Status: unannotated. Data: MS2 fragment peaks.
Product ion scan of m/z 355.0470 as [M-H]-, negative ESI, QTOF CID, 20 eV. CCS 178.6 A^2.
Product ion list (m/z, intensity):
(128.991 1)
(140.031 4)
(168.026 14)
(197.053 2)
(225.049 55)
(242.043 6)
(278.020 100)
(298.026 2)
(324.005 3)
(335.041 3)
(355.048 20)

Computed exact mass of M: 356.0539. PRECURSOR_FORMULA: C16H11ClF3N2O2-. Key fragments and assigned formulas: 335.041 C16H10ClF2N2O2-, 242.043 C14H6F2NO-, 168.026 C8H4F2NO-, 140.031 C7H4F2N-. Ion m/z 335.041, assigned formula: C16H10ClF2N2O2-. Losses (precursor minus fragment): FH (hydrogen fluoride) to 335.041. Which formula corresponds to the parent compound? C16H12ClF3N2O2. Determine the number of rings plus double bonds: 10. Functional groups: amide, benzene ring, aryl fluoride, aryl chloride. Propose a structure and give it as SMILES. c1(F)cc(C(NC(=O)c2ccc(Cl)cc2F)C(=O)NC)ccc1F. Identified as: 2-[(4-chloro-2-fluorophenyl)formamido]-2-(3,4-difluorophenyl)-N-methylacetamide.
